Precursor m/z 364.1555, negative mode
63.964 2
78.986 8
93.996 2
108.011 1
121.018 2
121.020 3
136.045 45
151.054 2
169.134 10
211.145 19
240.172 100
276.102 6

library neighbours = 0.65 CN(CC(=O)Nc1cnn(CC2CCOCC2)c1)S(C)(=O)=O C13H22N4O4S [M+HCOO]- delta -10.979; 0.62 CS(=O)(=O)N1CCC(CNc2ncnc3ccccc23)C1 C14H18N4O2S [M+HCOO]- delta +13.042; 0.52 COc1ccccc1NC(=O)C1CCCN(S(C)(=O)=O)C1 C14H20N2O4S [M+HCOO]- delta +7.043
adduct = [M+HCOO]-
formula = C13H25N3O4S
fragments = 276.102 C10H18N3O4S-; 240.172 C12H22N3O2-; 211.145 C11H19N2O2-; 169.134 C9H17N2O-; 136.045 C4H10NO2S-; 78.986 CH3O2S-
rdbe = 3
name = 6-oxo-N-{3-[N-(propan-2-yl)methanesulfonamido]propyl}piperidine-3-carboxamide
smiles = CC(C)N(CCCNC(=O)C1CCC(=O)NC1)S(C)(=O)=O
instrument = Bruker timsTOF Pro 2
collision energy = 40 eV
ccs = 182.4
